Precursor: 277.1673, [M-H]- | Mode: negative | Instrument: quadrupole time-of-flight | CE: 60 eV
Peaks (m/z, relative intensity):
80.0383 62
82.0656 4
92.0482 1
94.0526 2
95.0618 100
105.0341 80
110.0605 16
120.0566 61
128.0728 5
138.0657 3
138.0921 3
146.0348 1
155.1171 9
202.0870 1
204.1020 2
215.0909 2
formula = C14H22N4O2
groups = amide, imidazole
smiles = CCc1nc(C(=O)NC2(C(=O)NCC)CCCC2)c[nH]1
